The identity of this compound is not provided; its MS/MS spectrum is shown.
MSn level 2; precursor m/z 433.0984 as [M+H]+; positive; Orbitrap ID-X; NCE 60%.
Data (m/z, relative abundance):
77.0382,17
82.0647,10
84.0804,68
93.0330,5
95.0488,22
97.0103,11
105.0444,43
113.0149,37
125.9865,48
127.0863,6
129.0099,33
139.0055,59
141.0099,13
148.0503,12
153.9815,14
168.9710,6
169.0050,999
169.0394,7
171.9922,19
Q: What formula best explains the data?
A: C21H21ClN2O4S
Q: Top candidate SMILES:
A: COc1ccc(Cl)cc1C(=O)N(CC1CCCO1)c1nc2c(OC)cccc2s1
